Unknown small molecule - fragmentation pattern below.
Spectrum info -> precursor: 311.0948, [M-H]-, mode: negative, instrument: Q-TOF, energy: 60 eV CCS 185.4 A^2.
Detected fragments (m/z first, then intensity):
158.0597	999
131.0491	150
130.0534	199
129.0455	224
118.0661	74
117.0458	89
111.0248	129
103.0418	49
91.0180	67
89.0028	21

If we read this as [M-H]-, the neutral should be 311.0948 + 1.0073 = 312.1021 Da.
formula_candidates=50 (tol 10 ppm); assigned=C16H13FN4O2; error=-0.6 ppm; rdbe=12
The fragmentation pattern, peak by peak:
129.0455 C8H5N2-, loss of C8H7FN2O2
111.0248 C6H4FO-, loss of C10H8N4O
91.0180 C6H3O-, loss of C10H9FN4O
Annotation: Cn1cnc(-c2ccc(NC(=O)c3ccc(F)cc3O)cc2)n1, C16H13FN4O2
